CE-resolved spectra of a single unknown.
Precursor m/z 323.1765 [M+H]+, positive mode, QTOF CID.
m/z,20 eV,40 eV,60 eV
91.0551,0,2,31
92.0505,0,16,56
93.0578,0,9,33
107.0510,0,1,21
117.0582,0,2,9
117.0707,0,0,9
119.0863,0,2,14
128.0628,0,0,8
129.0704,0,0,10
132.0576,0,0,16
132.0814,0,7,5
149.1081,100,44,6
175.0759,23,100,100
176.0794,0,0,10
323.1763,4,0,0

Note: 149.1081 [C9H13N2+] is the top peak at low CE, replaced by 175.0759 [C11H11O2+] once the energy is high.
Q: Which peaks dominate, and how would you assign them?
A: 175.0759 C11H11O2+; 149.1081 C9H13N2+; 132.0576 C9H8O+; 119.0863 C9H11+; 107.0510 C7H7O+; 93.0578 C6H7N+; 92.0505 C6H6N+; 91.0551 C7H7+
Q: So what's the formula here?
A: C20H22N2O2
Q: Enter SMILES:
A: O=C(c1ccc2c(c1O)CCCC2)N(Cc1ccccn1)C1CC1
